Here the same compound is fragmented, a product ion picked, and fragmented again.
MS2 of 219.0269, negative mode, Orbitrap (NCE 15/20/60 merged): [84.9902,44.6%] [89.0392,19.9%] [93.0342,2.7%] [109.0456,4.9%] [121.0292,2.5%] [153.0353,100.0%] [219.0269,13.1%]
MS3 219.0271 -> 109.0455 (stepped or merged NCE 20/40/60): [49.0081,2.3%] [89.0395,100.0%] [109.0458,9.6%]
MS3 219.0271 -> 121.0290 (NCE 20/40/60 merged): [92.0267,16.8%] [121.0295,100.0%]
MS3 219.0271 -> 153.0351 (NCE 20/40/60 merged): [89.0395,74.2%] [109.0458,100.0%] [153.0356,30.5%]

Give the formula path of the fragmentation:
C9H6F3O3- -(C2HF3O)-> C7H5O2-
C9H6F3O3- -(CF2O)-> C8H6FO2-
adduct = [M-H]-
formula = C9H7F3O3
name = 4-[(TRIFLUOROMETHOXY)METHYL]BENZOIC ACID
smiles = O=C(O)c1ccc(COC(F)(F)F)cc1
